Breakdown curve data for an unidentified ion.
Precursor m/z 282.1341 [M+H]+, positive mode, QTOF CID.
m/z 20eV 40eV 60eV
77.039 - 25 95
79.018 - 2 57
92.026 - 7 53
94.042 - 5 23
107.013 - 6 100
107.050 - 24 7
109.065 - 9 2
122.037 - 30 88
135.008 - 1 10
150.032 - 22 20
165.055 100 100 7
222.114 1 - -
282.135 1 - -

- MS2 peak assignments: 165.055 C9H9O3+, 150.032 C8H6O3+, 122.037 C7H6O2+, 107.050 C7H7O+, 94.042 C6H6O+, 92.026 C6H4O+, 77.039 C6H5+
- Which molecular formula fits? C14H19NO5
- Identify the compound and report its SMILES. COC(=O)C(C)(C)NC(=O)c1cc(OC)ccc1OC
